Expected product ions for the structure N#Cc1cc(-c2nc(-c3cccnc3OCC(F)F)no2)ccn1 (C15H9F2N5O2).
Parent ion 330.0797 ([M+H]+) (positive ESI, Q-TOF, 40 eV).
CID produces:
76.0190 -- 6
103.0296 -- 91 = C6H3N2+
131.0244 -- 100 = C7H3N2O+
136.0273 -- 3
162.0303 -- 3 = C7H4N3O2+
181.0417 -- 6
